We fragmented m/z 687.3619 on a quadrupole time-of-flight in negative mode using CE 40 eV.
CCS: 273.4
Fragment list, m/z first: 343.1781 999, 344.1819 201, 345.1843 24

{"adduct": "[2M-H]-", "formula": "C18H24N4O3", "rdbe": "9"}
